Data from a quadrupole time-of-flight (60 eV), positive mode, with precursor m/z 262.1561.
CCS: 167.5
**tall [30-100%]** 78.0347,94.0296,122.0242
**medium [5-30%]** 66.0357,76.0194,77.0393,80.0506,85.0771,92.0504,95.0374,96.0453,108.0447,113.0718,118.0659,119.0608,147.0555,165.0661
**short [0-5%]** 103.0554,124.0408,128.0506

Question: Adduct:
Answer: [M+H]+
Question: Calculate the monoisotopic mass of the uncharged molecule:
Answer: 261.1477
Question: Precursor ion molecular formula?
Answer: C14H20N3O2+
Question: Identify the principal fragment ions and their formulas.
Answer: 122.0242 C6H4NO2+, 94.0296 C5H4NO+, 78.0347 C5H4N+
Question: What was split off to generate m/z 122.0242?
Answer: C8H16N2
Question: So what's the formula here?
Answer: C14H19N3O2
Question: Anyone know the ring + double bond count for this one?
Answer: 7
Question: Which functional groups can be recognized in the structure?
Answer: amide, secondary amine, pyridine, piperazine
Question: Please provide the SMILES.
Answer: O=C(c1ccnc(OC2CCC2)c1)N1CCNCC1
